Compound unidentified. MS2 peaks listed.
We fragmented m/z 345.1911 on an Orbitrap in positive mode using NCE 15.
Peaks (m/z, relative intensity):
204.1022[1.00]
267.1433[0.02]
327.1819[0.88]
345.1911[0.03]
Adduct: [M+H]+
Neutral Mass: 344.1848
Precursor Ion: C18H25N4O3+
Fragments: 327.1819 C18H23N4O2+; 204.1022 C12H14NO2+
Neutral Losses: H2O (water) to 327.1819
Formula: C18H24N4O3
Rdbe: 9
Groups: amide; alcohol; aniline nitrogen; benzene ring; morpholine; pyrazole
Smiles: Cc1cc(C(=O)NCC(O)c2ccnn2C)ccc1N1CCOCC1
